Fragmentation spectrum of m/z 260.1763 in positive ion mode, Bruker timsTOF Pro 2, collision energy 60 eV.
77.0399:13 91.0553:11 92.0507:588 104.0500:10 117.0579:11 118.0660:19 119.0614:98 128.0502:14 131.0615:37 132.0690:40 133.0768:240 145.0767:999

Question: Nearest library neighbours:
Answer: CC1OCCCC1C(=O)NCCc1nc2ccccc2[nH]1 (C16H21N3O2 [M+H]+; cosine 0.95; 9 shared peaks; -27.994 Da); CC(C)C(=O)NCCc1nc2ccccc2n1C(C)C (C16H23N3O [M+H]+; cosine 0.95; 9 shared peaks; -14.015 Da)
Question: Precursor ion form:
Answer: [M+H]+
Question: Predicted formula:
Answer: C15H21N3O
Question: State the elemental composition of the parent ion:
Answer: C15H22N3O+
Question: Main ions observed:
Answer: 145.0767 C9H9N2+; 133.0768 C8H9N2+; 119.0614 C7H7N2+
Question: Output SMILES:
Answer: CCC(=O)NCCc1nc2ccccc2n1C(C)C
